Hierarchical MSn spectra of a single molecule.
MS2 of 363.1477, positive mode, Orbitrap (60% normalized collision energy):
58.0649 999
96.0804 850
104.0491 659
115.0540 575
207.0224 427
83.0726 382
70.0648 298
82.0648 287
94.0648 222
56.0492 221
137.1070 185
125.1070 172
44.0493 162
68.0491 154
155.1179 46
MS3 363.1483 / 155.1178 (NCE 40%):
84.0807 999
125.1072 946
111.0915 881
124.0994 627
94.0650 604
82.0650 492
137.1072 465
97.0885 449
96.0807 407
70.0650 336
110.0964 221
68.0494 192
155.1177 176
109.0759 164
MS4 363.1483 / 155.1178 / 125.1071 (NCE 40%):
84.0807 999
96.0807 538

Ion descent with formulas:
C17H23N4O3S+, minus C9H8N2O2S gives C8H15N2O+, minus CH2O gives C7H13N2+
ADDUCT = [M+H]+
FORMULA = C17H22N4O3S
SMILES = CN1CCC2OCCN(S(=O)(=O)c3cnn(-c4ccccc4)c3)C2C1
